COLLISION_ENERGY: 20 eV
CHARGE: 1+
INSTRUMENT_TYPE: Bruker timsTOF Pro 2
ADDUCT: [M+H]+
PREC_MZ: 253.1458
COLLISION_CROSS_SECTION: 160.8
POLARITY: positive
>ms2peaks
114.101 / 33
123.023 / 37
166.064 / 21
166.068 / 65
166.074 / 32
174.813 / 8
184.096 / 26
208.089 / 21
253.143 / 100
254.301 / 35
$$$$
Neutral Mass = 252.1386
Precursor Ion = C12H18FN4O+
Fragments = 114.101 C5H12N3+
Formula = C12H17FN4O
Groups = amide; guanidine; benzene ring; aryl fluoride
Smiles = CCNC(N)=NCCNC(=O)c1ccc(F)cc1
